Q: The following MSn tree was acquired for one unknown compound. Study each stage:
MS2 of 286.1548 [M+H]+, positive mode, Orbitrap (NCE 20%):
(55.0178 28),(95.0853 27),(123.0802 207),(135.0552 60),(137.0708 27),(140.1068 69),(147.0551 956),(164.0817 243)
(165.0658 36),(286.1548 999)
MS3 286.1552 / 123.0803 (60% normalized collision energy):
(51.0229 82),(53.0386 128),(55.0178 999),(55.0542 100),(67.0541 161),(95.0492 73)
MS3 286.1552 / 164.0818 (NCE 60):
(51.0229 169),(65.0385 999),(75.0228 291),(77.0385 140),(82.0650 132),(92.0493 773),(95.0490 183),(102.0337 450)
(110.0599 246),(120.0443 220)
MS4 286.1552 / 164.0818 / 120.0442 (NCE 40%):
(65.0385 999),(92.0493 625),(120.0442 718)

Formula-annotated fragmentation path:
C16H20N3O2+, minus C8H9N3O gives C8H11O+
C16H20N3O2+, minus C8H10O gives C8H10N3O+, minus CH4N2 gives C7H6NO+
1. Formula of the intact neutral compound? C16H19N3O2
2. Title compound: N-[(3-amino-1,2-benzoxazol-6-yl)methyl]spiro[2.4]heptane-1-carboxamide
3. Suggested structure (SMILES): Nc1noc2cc(CNC(=O)C3CC34CCCC4)ccc12
